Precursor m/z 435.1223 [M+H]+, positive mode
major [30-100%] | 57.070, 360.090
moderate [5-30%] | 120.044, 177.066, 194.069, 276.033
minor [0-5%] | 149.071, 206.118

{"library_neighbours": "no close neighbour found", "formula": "C20H22N2O7S", "fragments": "360.090 C18H18NO5S+, 276.033 C13H10NO4S+, 177.066 C9H9N2O2+, 120.044 C7H6NO+, 57.070 C4H9+", "rdbe": "11", "class": "Benzenoids > Benzene and substituted derivatives > Benzoic acids and derivatives", "smiles": "CC(C)(C)C(=O)Oc1ccc(S(=O)(=O)Nc2ccccc2C(=O)NCC(=O)O)cc1", "name": "Sivelestat", "instrument": "Orbitrap ID-X", "collision_energy": "20% (normalized)"}
